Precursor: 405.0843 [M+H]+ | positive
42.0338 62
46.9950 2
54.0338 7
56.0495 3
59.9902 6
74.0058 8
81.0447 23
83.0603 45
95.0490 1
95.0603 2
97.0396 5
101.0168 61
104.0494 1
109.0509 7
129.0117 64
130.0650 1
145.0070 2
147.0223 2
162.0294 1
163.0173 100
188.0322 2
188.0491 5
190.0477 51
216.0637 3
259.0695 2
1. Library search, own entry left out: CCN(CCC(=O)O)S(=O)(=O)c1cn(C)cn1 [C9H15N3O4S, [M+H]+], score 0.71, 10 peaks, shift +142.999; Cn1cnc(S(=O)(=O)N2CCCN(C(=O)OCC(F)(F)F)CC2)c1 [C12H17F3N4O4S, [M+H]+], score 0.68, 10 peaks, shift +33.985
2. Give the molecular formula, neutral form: C15H15F3N4O4S
3. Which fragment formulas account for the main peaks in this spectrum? 163.0173 C4H7N2O3S+, 129.0117 C4H5N2OS+, 42.0338 C2H4N+
4. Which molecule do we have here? 1-methyl-N-{2-oxo-1-[3-(trifluoromethoxy)phenyl]pyrrolidin-3-yl}-1H-imidazole-4-sulfonamide
5. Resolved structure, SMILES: Cn1cnc(S(=O)(=O)NC2CCN(c3cccc(OC(F)(F)F)c3)C2=O)c1
6. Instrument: Orbitrap ID-X
7. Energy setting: NCE 60
